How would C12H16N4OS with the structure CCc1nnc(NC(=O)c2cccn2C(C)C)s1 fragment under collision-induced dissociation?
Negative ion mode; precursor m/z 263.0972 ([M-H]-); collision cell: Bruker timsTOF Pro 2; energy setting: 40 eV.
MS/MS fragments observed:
66.0351 5;
91.0309 3;
108.0821 7;
134.0356 77;
176.0827 100
CCS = 165.7
